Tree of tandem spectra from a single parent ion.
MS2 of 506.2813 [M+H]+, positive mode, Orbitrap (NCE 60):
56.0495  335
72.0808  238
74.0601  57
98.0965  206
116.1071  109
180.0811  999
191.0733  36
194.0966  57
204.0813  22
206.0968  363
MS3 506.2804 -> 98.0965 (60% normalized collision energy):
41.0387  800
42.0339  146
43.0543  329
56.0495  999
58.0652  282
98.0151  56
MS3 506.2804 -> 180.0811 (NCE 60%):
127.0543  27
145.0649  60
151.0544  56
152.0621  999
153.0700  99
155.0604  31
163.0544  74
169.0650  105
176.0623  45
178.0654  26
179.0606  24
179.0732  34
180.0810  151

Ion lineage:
C33H36N3O2+ -(C27H24N2O2)-> C6H12N+
C33H36N3O2+ -(C20H26N2O2)-> C13H10N+
1. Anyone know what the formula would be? C33H35N3O2
2. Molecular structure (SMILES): CC(C)NCC(O)COC(Cn1c2ccccc2c2ccccc21)Cn1c2ccccc2c2ccccc21
